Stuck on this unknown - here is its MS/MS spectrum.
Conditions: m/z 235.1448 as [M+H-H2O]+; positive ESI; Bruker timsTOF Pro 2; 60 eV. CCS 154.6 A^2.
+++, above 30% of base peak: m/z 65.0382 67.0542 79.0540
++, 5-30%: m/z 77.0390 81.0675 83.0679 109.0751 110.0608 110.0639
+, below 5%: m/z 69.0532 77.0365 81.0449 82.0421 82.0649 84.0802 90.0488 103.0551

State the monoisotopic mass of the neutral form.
252.1474
Assign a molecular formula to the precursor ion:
C13H19N2O2+
Formula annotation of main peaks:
110.0608 C6H8NO+; 109.0751 C6H9N2+; 82.0649 C5H8N+; 81.0449 C4H5N2+; 79.0540 C6H7+; 77.0390 C6H5+; 67.0542 C5H7+; 65.0382 C5H5+
Annotation, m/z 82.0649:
C5H8N+
What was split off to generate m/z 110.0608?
C7H11NO
Composition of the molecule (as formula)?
C13H20N2O3
Hydrogen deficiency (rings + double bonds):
5
Annotated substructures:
carboxylic acid; urea; pyrrolidine
Best-matching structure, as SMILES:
O=C(O)C(CNC(=O)N1CC2CC1C2)C1CCC1
